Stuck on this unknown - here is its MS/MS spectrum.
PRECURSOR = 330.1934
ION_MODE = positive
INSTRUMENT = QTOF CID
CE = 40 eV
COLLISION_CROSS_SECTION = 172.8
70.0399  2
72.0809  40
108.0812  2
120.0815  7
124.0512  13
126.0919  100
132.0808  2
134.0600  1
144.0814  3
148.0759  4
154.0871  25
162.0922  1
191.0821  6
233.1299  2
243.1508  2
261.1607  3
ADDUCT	[M+H]+
PRECURSOR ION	C17H24N5O2+
FORMULA	C17H23N5O2
GROUPS	amide; benzene ring
SMILES	CCCN(CC(=O)Nc1ccccc1C)C(=O)CCn1cncn1
NAME	N-{[(2-methylphenyl)carbamoyl]methyl}-N-propyl-3-(1H-1,2,4-triazol-1-yl)propanamide
